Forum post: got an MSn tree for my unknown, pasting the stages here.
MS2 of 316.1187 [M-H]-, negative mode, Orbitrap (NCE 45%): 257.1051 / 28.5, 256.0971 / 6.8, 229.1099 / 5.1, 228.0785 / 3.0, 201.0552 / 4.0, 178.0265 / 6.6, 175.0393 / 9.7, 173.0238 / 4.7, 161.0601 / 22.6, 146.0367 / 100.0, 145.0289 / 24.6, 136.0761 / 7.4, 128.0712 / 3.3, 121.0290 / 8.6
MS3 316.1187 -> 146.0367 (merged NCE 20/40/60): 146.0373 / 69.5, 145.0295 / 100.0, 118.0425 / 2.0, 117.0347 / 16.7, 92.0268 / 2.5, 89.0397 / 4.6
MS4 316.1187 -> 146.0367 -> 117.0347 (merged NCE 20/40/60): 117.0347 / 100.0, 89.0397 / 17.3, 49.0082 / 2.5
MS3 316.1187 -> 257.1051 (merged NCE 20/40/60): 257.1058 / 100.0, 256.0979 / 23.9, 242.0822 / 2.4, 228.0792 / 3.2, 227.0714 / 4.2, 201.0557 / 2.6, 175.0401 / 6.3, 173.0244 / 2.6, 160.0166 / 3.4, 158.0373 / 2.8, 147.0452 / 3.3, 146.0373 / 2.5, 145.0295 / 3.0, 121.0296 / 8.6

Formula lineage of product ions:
C17H18NO5- -(C8H12NO3)-> C9H6O2- -(CHO)-> C8H5O-
C17H18NO5- -(C2H3O2)-> C15H15NO3-
What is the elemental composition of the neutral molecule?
C17H19NO5
Which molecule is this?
1-(6-methoxy-2H-chromene-3-carbonyl)piperidine-4-carboxylic acid
Report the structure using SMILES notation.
COc1ccc2c(c1)C=C(C(=O)N1CCC(C(=O)O)CC1)CO2
